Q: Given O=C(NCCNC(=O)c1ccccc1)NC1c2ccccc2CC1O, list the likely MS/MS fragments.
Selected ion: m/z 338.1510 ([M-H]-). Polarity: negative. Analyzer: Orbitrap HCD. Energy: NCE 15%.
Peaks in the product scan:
mz:41.998; I:51; assignment:CNO-
mz:148.076; I:28; assignment:C9H10NO-
mz:156.045; I:4; assignment:C10H6NO-
mz:163.087; I:96; assignment:C9H11N2O-
mz:174.056; I:18; assignment:C10H8NO2-
mz:189.066; I:100; assignment:C10H9N2O2-
mz:320.140; I:41; assignment:C19H18N3O2-
mz:338.151; I:27; assignment:C19H20N3O3-
